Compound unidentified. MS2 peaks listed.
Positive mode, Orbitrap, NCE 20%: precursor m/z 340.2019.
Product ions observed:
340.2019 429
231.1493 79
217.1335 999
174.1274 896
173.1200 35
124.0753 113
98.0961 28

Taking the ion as [M+H]+, the neutral mass is 340.2019 - 1.0073 = 339.1946 Da.
Exam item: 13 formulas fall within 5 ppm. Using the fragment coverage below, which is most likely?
C20H25N3O2 -0.2 ppm, 100%
C10H23F2N9O2 +1.0 ppm, 100%
C17H26FN3O3 -3.5 ppm, 100%
C13H22FN9O +4.4 ppm, 100%
Candidate C20H25N3O2 preferred (-0.2 ppm, RDBE 10); candidates such as C10H23F2N9O2 achieve the same coverage only with more heteroatom kinds.
Assigned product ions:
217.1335 C13H17N2O+, loss of C7H9NO
174.1274 C12H16N+, loss of C8H10N2O2
173.1200 C12H15N+, loss of C8H11N2O2
124.0753 C7H10NO+, loss of C13H16N2O
Here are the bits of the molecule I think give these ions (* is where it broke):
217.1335 *C(=O)NCCc1ccc2c(c1)CCCN2C
174.1274 *CCc1ccc2c(c1)CCCN2C
173.1200 *CCc1ccc2c(c1)CCCN2C
124.0753 *Nc1ccccc1OC
With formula C20H25N3O2, the structure that explains the spectrum is COc1ccccc1NC(=O)NCCc1ccc2c(c1)CCCN2C.
